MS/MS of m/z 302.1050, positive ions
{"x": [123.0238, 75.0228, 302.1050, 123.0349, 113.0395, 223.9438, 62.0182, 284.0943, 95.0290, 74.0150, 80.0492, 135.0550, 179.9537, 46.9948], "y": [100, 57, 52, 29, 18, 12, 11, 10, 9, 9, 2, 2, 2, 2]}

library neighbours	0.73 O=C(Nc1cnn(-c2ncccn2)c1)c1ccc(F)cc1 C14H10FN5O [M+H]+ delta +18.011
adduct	[M+H]+
neutral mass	301.0975
candidate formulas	C14H12FN5O2 (+0.7 ppm), C16H16ClN3O (-1.5 ppm), C9H15F4N5S (-2.3 ppm); 15 CHNOPSFCl formulas within 5 ppm
formula	C14H12FN5O2
fragments	284.0943 C14H11FN5O+; 123.0238 C7H4FO+; 95.0290 C6H4F+; 75.0228 C6H3+
neutral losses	H2O (water) to 284.0943
smiles	Cc1nc2nc(NC(=O)c3ccccc3F)[nH]n2c(=O)c1C
instrument	Orbitrap ID-X, MSn scans merged into one pseudo-MS2
collision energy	stepped or merged NCE 20/30/40/60
